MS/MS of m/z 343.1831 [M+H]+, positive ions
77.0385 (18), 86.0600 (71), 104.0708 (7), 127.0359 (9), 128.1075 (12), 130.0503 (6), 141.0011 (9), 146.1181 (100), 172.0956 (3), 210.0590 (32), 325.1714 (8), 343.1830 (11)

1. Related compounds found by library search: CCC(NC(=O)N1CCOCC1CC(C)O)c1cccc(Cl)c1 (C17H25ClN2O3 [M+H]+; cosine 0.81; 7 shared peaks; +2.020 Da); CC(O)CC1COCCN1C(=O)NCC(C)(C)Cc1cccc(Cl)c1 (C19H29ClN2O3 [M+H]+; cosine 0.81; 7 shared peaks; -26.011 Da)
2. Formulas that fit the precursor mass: C17H24F2N2O3 (+0.9 ppm), C19H28ClFO2 (-1.1 ppm), C17H27FN2O2S (-5.6 ppm); 44 CHNOPSFCl formulas within 10 ppm
3. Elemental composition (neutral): C17H24F2N2O3
4. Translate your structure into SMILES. CC(O)CC1COCCN1C(=O)NCC(C)c1ccc(F)cc1F
5. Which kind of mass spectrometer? Bruker timsTOF Pro 2
6. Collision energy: stepped 20/40/60 eV
7. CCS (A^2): 173.6
